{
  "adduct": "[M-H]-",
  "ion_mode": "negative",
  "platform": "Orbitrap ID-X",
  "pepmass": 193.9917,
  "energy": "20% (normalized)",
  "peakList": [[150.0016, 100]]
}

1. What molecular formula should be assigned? C8H5NO3S
2. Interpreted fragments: 150.0016 C7H4NOS-
3. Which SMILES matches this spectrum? O=C(O)c1cc2cc[nH]c(=O)c2s1
